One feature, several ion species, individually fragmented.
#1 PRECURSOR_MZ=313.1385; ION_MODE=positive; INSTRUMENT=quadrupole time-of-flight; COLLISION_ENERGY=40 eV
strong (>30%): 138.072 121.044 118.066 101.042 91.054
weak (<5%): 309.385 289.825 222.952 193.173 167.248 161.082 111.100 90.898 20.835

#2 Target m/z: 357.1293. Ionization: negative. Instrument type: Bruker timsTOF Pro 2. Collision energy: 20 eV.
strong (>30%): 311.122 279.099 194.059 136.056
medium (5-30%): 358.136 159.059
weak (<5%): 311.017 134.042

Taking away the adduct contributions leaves 312.1312 from 313.1385 as [M+H]+, 312.1311 from 357.1293 as [M+HCOO]-.
Formula: C15H21FN2O2S
Fragments: from the [M+HCOO]- precursor, 311.122 C15H20FN2O2S-, 279.099 C14H16FN2OS-, 159.059 C6H11N2OS-, 136.056 C8H7FN-, 134.042 C8H5FN-
Smiles: c1cc(C(CNC(=O)NCC2(SC)CC2)OC)ccc1F
